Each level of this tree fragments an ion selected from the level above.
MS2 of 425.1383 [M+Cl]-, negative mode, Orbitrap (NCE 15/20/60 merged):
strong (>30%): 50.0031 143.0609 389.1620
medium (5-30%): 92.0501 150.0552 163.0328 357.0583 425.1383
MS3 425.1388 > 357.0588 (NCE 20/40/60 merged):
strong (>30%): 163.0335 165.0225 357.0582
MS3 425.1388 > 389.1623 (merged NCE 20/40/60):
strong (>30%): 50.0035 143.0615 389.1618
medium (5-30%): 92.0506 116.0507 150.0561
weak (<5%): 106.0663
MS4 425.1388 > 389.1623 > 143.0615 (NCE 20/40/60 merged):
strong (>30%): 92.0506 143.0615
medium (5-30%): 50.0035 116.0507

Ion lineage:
C22H22ClN4O3- -(ClH)-> C22H21N4O3- -(C13H14N2O3)-> C9H7N2-
formula	C22H22N4O3
smiles	Cc1c(NC(=O)c2cnn(-c3ccccc3)c2)cccc1C(=O)N1CCOCC1
